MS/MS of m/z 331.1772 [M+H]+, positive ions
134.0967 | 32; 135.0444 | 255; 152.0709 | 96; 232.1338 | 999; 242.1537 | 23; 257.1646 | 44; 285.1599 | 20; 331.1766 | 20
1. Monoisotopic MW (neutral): 330.1692
2. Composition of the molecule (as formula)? C17H22N4O3
3. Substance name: N-[(1S,2R)-2-[4-(hydroxymethyl)-1H-1,2,3-triazol-1-yl]cyclohexyl]-4-methoxybenzamide
4. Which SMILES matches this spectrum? c1cc(OC)ccc1C(=O)NC1CCCCC1n1cc(CO)nn1
5. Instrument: Bruker timsTOF Pro 2
6. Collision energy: 20 eV
7. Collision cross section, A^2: 182.1
